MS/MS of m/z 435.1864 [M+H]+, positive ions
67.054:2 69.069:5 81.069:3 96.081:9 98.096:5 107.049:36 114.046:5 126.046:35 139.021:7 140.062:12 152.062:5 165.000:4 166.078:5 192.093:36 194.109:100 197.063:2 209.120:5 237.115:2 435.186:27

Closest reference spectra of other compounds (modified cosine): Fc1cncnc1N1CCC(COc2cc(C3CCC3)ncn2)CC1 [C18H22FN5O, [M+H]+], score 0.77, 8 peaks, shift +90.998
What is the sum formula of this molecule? C21H27FN4O3S
Precursor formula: C21H28FN4O3S+
Which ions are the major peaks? 194.109 C10H13FN3+, 192.093 C10H11FN3+, 166.078 C8H9FN3+, 140.062 C6H7FN3+, 139.021 C7H7OS+, 126.046 C5H5FN3+, 107.049 C7H7O+, 96.081 C6H10N+
In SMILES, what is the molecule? CC(C)S(=O)(=O)c1ccc(CC(=O)NCC2CCN(c3ncc(F)cn3)CC2)cc1
Instrument: Orbitrap ID-X
CE: stepped or merged NCE 20/45/60
